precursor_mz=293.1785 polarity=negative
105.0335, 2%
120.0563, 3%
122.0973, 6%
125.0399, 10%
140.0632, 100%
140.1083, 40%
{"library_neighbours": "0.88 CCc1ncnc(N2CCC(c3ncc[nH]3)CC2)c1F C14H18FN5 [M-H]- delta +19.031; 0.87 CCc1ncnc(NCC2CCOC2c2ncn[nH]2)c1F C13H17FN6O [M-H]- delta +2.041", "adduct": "[M-H]-", "candidate_formulas": "C15H23FN4O (+0.6 ppm), C17H27ClN2 (-1.7 ppm), C14H30O4S (-2.4 ppm), C18H22N4 (+4.5 ppm), C13H28FN2O2P (-5.0 ppm); 15 CHNOPSFCl formulas within 10 ppm", "formula": "C15H23FN4O", "fragments": "140.1083 C8H14NO-, 140.0632 C6H7FN3-, 122.0973 C8H12N-", "smiles": "CCc1ncnc(NCCC(=O)NC2CCCCC2)c1F", "instrument": "Bruker timsTOF Pro 2", "collision_energy": "40 eV", "ccs": "172.9"}
